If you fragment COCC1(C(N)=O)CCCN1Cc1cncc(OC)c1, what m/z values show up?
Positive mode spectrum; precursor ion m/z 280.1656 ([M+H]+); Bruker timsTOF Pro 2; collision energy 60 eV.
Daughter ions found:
strong (>30%): 79.0419 [C5H5N+] 80.0500 [C5H6N+] 92.0502 [C6H6N+] 107.0373 [C6H5NO+] 109.0530 [C6H7NO+] 114.0927 [C6H12NO+] 122.0607 [C7H8NO+]
medium (5-30%): 65.0391 [C5H5+] 78.0343 [C5H4N+] 80.0262 82.0653 [C5H8N+] 94.0658 [C6H8N+] 95.0375 [C5H5NO+] 95.0496 [C6H7O+] 106.0295 [C6H4NO+] 124.0765 [C7H10NO+]
CCS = 165.0
